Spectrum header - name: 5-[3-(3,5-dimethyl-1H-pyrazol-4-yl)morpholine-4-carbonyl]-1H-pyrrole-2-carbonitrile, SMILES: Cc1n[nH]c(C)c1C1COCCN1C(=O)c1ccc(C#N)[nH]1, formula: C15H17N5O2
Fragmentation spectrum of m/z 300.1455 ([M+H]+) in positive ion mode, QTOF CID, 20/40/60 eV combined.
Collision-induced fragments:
86.061:6[C4H8NO+] 97.077:13[C5H9N2+] 119.025:3[C6H3N2O+] 139.087:17[C7H11N2O+] 182.130:100[C9H16N3O+] 300.146:5[C15H18N5O2+]
